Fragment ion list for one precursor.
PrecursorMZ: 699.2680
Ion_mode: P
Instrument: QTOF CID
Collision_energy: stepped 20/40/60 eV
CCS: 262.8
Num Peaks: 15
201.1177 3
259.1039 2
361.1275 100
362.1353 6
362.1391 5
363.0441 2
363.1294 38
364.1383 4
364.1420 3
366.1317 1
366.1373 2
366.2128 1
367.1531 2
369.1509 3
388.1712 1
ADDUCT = [2M+Na]+
FORMULA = C17H23ClN2O3
NAME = N-[2-(4-chlorophenoxy)ethyl]-8-oxa-2-azaspiro[4.5]decane-2-carboxamide
SMILES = O=C(NCCOc1ccc(Cl)cc1)N1CCC2(CCOCC2)C1
